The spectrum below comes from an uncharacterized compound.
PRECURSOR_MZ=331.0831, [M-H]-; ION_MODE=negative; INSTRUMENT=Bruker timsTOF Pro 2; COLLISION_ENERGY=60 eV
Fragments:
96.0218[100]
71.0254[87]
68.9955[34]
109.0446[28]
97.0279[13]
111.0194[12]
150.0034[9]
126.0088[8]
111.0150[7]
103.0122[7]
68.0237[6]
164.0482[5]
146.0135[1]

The [M-H]- assignment implies a neutral mass of 331.0831 + 1.0073 = 332.0904 Da.
Elemental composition C13H12F4N4O2 (+2.2 ppm, RDBE 8), picked from 85 formulas within 10 ppm.
Reading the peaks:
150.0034 C4HF3N2O-, loss of C9H10FN2O
111.0194 C4H3N2O2-, loss of C9H8F4N2
109.0446 C7H6F-, loss of C6H5F3N4O2
71.0254 C2H3N2O-, loss of C11H8F4N2O
68.9955 CF3-, loss of C12H11FN4O2
Substructures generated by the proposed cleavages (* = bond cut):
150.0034 *Cc1nc(C(F)(F)F)no1
109.0446 *Cc1ccc(F)cc1
68.9955 *C(F)(F)F
Taken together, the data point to O=C(NCCc1ccc(F)cc1)NCc1nc(C(F)(F)F)no1 (C13H12F4N4O2).
